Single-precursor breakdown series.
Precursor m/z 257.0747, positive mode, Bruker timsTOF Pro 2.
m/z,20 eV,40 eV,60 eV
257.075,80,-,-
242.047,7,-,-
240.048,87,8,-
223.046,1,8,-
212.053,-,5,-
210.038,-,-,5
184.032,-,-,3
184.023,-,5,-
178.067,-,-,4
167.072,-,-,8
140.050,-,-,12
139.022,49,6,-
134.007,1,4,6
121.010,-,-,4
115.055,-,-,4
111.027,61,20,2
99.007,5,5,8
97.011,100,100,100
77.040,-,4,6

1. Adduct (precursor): [M+H]+
2. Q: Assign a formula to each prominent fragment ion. 240.048 C14H10NOS+, 139.022 C7H7OS+, 111.027 C6H7S+, 97.011 C5H5S+
3. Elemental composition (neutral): C14H12N2OS
4. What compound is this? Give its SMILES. N#Cc1ccccc1NC(=O)CCc1ccsc1
